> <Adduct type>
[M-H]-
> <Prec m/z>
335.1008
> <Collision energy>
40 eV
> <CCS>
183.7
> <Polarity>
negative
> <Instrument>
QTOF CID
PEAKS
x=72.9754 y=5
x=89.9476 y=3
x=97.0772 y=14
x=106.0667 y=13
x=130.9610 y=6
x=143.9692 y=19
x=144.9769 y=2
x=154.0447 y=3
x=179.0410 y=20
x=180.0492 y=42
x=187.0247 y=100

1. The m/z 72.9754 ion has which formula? C2HOS-
2. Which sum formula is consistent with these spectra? C15H20N4OS2
3. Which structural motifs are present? amide, aniline nitrogen, thioether, benzene ring
4. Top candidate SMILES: Cc1ccccc1NC(=O)CSc1nnc(NCC(C)C)s1
